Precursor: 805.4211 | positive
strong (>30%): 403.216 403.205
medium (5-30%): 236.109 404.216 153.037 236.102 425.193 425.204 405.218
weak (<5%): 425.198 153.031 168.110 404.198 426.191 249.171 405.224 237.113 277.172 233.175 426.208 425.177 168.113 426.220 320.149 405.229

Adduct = [2M+H]+
Neutral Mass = 402.2067
Formula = C21H27FN4O3
Smiles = c1cc(C(=O)N2CCCC(n3ncc(N(C)C(C)C)cc3=O)C2)c(F)cc1OC
Instrument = Bruker timsTOF Pro 2
Collision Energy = 60 eV
Ccs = 289.4
